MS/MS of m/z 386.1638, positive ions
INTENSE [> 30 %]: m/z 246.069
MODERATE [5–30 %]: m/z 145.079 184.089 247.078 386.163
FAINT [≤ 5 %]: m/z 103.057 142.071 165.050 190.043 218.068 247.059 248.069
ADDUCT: [M+H-NH3]+
NEUTRAL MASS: 402.1838
FORMULA: C19H26N6O2S
SMILES: n1ncn(-c2ccccc2CC)c1SCC(=O)N1CCCC(CNC(N)=O)C1
INSTRUMENT: Bruker timsTOF Pro 2
COLLISION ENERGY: stepped 20/40/60 eV
CCS: 186.0
